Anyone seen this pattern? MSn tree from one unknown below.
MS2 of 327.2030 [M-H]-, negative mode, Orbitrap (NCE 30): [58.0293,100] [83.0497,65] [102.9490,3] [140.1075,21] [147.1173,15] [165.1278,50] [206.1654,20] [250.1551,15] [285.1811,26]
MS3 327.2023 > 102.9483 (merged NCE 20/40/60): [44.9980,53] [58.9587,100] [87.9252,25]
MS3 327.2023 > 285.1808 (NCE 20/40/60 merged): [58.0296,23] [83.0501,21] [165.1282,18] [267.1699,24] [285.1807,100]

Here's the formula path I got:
C15H27N4O4- -(CH2N2)-> C14H25N2O4-
Q: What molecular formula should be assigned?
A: C15H28N4O4
Q: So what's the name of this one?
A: Peramivir
Q: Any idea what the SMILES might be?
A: CCC(CC)C(NC(C)=O)C1C(N=C(N)N)CC(C(=O)O)C1O
